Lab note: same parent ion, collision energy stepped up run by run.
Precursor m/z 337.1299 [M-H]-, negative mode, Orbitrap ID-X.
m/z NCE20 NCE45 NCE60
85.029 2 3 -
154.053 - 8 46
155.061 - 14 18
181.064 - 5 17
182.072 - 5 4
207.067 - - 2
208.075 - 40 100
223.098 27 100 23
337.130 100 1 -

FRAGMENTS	223.098 C13H11N4-
FORMULA	C18H18N4O3
SMILES	Cc1nn(-c2ccccc2)c2ncc(NC(=O)C3(O)CCOC3)cc12
